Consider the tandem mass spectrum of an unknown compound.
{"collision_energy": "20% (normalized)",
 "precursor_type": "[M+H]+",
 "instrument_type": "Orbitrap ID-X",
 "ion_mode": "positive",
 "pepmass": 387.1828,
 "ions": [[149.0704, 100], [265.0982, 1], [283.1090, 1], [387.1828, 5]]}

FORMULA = C20H23FN4O3
SMILES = O=C(COc1ccccc1F)N1CCN(C(=O)c2cnn3c2CCCC3)CC1
